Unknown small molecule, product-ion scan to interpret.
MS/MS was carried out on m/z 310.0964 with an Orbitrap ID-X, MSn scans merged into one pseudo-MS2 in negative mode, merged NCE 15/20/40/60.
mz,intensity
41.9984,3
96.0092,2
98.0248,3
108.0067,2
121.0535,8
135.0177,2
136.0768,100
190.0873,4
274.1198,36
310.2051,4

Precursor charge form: [M+Cl]-
What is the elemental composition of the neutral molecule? C14H17N3O3
Which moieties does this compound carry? amide, phenol, benzene ring
Structure, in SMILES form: o1nc(C)nc1CCC(=O)Nc1cc(CC)ccc1O
